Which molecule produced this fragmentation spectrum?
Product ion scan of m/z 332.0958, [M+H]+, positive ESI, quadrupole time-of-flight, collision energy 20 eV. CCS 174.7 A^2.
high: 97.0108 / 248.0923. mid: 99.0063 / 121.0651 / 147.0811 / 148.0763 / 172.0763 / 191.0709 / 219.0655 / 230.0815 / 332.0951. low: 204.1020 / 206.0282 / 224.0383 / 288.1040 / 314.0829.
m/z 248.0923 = C13H14NO4+
State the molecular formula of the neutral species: C17H17NO4S
Identify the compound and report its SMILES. c1cc(CN2C(=O)CC(C(=O)O)C2c2ccc(OC)cc2)cs1
